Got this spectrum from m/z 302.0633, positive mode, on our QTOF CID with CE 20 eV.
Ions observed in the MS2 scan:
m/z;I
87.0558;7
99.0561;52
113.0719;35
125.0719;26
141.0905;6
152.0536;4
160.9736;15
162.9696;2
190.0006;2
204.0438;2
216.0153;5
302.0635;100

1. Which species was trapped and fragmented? [M+H]+
2. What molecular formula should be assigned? C11H15N3O3S2
3. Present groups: sulfonamide; urea; thiophene
4. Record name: 1-{1-[(5-methylthiophen-2-yl)sulfonyl]azetidin-3-yl}imidazolidin-2-one
5. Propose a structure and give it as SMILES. N1(C2CN(S(=O)(=O)c3ccc(C)s3)C2)CCNC1=O
